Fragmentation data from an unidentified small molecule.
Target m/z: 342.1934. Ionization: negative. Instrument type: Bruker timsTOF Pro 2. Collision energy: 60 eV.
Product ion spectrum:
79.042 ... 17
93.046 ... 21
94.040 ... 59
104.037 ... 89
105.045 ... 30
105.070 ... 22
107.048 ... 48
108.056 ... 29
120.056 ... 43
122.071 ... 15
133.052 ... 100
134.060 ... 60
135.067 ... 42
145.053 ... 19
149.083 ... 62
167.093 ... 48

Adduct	[M-H]-
Neutral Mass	343.2008
Precursor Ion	C18H24N5O2-
Fragments	149.083 C7H9N4-, 133.052 C6H5N4-, 104.037 C6H4N2-
Formula	C18H25N5O2
Rdbe	9
Groups	amide; methoxy; tertiary amine; benzene ring; pyrrolidine
Smiles	COC1CN(CC(=O)NCCc2ccccc2C)CC1c1c[nH]nn1
